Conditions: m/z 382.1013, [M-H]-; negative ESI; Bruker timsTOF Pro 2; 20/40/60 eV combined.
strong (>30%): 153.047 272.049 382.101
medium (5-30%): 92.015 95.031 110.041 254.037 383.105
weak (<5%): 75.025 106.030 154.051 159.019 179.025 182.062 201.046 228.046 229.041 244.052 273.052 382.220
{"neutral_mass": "383.1081", "fragments": "272.049 C13H7FN3O3-; 153.047 C7H6FN2O-; 110.041 C6H5FN-; 95.031 C6H4F-; 92.015 C5H2NO-", "formula": "C20H15F2N3O3", "smiles": "NC(=O)c1ccc(NC(=O)c2cccnc2OCc2ccccc2F)cc1F", "name": "N-(4-carbamoyl-3-fluorophenyl)-2-[(2-fluorophenyl)methoxy]pyridine-3-carboxamide"}
